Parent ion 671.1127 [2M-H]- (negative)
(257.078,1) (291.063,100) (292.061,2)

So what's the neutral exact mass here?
336.0602
Assigned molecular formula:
C15H16N2O3S2
SMILES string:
Cc1csc(C2(NC(=O)c3ccc(C(=O)O)s3)CCCC2)n1
MS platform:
Bruker timsTOF Pro 2
Collision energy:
60 eV
CCS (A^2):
257.9
